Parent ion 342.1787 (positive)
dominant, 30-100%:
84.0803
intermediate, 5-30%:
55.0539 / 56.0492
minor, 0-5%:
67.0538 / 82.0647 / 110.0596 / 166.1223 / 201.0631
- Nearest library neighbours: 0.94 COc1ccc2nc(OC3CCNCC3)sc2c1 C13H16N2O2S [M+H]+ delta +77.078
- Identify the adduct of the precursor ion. [M+H]+
- How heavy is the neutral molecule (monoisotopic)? 341.1715
- Chemical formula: C17H22F3N3O
- In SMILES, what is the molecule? CN(c1ncccc1C(F)(F)F)C1CCCN(C(=O)CC2CC2)C1
- Instrument: Orbitrap ID-X
- Collision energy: NCE 60
